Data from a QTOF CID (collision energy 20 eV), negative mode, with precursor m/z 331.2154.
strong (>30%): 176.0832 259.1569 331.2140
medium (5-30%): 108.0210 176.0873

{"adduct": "[M-H]-", "candidate_formulas": "C16H33N2O3P (-0.6 ppm), C11H28N10S (+2.3 ppm), C18H28N4O2 (+4.4 ppm); 15 CHNOPSFCl formulas within 10 ppm", "formula": "C18H28N4O2", "fragments": "259.1569 C14H19N4O-, 176.0832 C9H10N3O-, 108.0210 C4H2N3O-", "name": "N-[1-(1-cyclopropylethyl)-1H-pyrazol-4-yl]-3-(cyclopropylmethoxy)piperidine-1-carboxamide", "smiles": "CC(C1CC1)n1cc(NC(=O)N2CCCC(OCC3CC3)C2)cn1"}
